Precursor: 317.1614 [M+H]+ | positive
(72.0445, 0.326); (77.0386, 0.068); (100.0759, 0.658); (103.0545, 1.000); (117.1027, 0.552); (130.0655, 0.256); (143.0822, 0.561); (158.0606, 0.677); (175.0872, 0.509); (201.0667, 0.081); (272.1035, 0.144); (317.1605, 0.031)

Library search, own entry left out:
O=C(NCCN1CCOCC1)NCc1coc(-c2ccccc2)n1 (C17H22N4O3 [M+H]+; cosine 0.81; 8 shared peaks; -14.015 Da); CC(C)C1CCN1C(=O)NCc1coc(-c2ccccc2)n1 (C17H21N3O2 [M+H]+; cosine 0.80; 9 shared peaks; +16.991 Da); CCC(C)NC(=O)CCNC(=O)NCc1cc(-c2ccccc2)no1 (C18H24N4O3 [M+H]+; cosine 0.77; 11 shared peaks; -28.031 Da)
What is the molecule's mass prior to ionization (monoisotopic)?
316.1535
Candidate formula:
C16H20N4O3
Major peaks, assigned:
175.0872 C10H11N2O+; 158.0606 C10H8NO+; 143.0822 C6H11N2O2+; 117.1027 C5H13N2O+; 100.0759 C5H10NO+
Any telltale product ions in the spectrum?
77.0386 = phenyl
2D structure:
CN(C)C(=O)CCNC(=O)NCc1coc(-c2ccccc2)n1
Instrument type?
Bruker timsTOF Pro 2
Collision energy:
stepped 20/40/60 eV
CCS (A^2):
175.8
